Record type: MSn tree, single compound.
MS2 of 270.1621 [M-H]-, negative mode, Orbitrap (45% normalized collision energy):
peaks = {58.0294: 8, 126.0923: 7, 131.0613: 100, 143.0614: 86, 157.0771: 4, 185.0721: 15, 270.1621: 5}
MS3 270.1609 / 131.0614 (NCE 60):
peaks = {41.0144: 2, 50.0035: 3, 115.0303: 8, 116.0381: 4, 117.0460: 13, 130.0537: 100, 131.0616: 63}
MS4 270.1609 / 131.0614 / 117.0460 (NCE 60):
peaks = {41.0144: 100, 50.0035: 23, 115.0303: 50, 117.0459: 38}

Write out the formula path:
C16H20N3O-, minus C8H13NO gives C8H7N2-, minus CH2 gives C7H5N2-
What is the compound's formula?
C16H21N3O
What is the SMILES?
O=C(CCCc1nc2ccccc2[nH]1)NC1CCCC1
